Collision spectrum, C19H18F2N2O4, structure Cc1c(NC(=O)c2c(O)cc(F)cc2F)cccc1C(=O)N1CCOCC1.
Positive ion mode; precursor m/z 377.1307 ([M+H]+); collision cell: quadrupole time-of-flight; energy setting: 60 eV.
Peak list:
MZ | relative abundance
:--- | :---
70.029 | 10
77.039 | 12
79.054 | 21
104.050 | 3
106.066 | 100
114.056 | 6
134.061 | 61
157.010 | 9
